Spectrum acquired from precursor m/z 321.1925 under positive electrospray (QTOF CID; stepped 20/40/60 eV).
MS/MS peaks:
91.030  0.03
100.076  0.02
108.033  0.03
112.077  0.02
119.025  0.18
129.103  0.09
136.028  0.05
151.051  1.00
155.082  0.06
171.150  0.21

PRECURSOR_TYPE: [M+H]+. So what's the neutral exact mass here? 320.1848. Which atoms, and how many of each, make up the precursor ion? C16H25N4O3+. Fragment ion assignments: 171.150 C9H19N2O+; 155.082 C7H11N2O2+; 151.051 C7H7N2O2+; 136.028 C6H4N2O2+; 129.103 C6H13N2O+; 119.025 C6H3N2O+; 108.033 C5H4N2O+. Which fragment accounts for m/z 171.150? C9H19N2O+. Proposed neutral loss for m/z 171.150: C7H6N2O2. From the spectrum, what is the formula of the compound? C16H24N4O3. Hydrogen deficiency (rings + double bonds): 7. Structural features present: methoxy; tertiary amine; urea; pyridine; morpholine; pyrrolidine. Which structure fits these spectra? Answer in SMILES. COc1cc(NC(=O)N2CC(N3CCOCC3)CC2C)ccn1.
